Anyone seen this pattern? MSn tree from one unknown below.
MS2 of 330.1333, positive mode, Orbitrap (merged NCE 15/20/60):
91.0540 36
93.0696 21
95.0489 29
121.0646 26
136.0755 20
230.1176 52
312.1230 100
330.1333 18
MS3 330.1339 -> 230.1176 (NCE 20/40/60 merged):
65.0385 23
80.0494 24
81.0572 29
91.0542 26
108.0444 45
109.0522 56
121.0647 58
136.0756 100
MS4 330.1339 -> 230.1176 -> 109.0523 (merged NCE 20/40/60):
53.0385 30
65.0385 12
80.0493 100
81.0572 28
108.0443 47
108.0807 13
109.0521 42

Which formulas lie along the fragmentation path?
C18H20NO5+ -(C4H4O3)-> C14H16NO2+ -(C8H9O)-> C6H7NO+
Adduct: [M+H]+
Formula: C18H19NO5
Name: 4-oxo-4-[4-(2-phenoxyethoxy)anilino]butanoic acid
Smiles: O=C(O)CCC(=O)Nc1ccc(OCCOc2ccccc2)cc1
